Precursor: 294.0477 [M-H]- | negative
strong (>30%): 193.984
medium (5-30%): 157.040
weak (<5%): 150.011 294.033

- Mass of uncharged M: 295.0546
- Possible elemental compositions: C13H14ClN3OS (+1.2 ppm), C6H13F3N3O5P (+1.6 ppm), C11H16ClFNO3P (+3.2 ppm); 51 CHNOPSFCl formulas within 10 ppm
- Formula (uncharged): C13H14ClN3OS
- Which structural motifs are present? urea; benzene ring; thiazole; aryl chloride
- Compound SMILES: CN(C)C(=O)NCc1cnc(-c2ccc(Cl)cc2)s1
- MS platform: Bruker timsTOF Pro 2
- Energy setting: stepped 20/40 eV
- CCS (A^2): 171.8
